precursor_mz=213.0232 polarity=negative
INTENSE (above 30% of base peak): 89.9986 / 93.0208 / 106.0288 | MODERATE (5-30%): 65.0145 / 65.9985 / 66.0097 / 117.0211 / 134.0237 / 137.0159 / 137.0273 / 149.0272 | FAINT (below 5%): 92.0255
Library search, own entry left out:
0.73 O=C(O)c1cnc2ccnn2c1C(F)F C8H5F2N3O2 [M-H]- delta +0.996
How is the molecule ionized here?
[M-H]-
Chemical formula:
C7H4F2N4O2
What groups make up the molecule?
carboxylic acid; pyrimidine
Propose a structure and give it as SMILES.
O=C(O)c1cnc2ncnn2c1C(F)F
Which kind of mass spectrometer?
Orbitrap ID-X
Energy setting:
NCE 60
